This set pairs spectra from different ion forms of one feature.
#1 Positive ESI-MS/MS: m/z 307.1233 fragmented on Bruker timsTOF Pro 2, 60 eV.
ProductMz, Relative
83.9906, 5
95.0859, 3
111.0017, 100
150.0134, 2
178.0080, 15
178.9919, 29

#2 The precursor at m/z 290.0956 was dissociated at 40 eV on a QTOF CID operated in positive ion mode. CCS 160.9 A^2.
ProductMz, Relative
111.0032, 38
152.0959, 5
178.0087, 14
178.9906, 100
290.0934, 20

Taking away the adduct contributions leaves 306.1160 from 307.1233 as [M+H]+, 306.1149 from 290.0956 as [M+H-NH3]+.
Formula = C14H18N4O2S
Fragments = from the [M+H]+ precursor, 178.9919 C7H3N2O2S+, 178.0080 C7H4N3OS+, 95.0859 C7H11+
Smiles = NCC1CCCCC1NC(=O)c1cnc2sccn2c1=O
Name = N-[2-(aminomethyl)cyclohexyl]-5-oxo-5H-[1,3]thiazolo[3,2-a]pyrimidine-6-carboxamide
